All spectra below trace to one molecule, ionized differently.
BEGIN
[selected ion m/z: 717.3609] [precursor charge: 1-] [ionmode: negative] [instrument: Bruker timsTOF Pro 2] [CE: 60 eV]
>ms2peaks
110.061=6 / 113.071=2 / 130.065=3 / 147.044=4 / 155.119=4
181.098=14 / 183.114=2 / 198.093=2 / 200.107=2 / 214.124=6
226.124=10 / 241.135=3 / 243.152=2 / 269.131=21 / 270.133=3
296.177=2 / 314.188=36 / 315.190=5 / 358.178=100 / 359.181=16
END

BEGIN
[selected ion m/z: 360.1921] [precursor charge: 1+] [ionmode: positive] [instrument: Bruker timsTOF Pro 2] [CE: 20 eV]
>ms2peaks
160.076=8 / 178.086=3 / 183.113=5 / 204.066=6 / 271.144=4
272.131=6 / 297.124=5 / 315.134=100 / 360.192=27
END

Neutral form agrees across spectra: 359.1841 from 717.3609 as [2M-H]-, 359.1848 from 360.1921 as [M+H]+.
FORMULA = C19H25N3O4
FRAGMENTS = from the [2M-H]- precursor, 358.178 C19H24N3O4-; 314.188 C18H24N3O2-; 269.131 C16H17N2O2-; 226.124 C15H16NO-; 181.098 C9H13N2O2-
SMILES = CN(C)C(=O)N1CCC(C(=O)N2CCc3cccc(C(=O)O)c3C2)CC1
